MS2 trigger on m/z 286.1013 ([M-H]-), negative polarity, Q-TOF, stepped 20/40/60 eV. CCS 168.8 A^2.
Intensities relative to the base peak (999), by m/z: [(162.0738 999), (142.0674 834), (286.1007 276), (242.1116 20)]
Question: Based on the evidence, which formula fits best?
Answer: C12H15F2N3O3
Question: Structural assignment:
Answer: O=C(O)Cn1ccc(NC(=O)C2CCC(F)(F)CC2)n1
